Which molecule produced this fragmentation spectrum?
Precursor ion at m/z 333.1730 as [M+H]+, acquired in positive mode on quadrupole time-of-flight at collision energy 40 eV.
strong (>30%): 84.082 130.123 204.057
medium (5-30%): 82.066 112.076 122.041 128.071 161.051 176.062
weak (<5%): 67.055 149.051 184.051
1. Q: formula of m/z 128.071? C6H10NO2+
2. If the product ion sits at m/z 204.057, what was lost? C7H15NO
3. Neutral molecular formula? C17H21FN4O2
4. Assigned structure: CCOCC1CCN(C(=O)Nc2cnn(-c3ccccc3F)c2)C1
